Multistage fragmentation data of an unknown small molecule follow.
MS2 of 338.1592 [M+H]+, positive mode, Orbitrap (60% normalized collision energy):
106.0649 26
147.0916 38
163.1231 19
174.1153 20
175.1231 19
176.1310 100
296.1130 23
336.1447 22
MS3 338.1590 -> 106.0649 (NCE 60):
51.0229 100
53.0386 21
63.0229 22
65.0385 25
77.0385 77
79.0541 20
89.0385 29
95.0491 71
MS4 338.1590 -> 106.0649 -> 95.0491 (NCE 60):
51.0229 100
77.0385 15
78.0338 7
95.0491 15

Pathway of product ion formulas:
C16H19F3N5+ -(C9H11F3N4)-> C7H8N+
FORMULA: C16H18F3N5
SMILES: Cc1cc(CNc2nccc(C(F)(F)F)n2)cc(N2CCCC2)n1
